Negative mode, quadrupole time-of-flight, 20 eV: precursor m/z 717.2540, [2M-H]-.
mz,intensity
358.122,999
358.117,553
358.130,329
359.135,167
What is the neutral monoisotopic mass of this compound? 359.1304. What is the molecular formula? C18H21N3O3S.
